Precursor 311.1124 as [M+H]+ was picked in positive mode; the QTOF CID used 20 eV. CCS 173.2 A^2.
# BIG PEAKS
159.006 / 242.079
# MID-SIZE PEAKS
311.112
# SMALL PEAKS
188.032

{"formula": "C14H13F3N4O", "fragments": "242.079 C12H11F3NO+, 188.032 C8H5F3NO+, 159.006 C7H2F3O+", "name": "4-(1H-1,2,3-triazol-1-yl)-1-(2,3,4-trifluorobenzoyl)piperidine", "smiles": "O=C(c1ccc(F)c(F)c1F)N1CCC(n2ccnn2)CC1"}
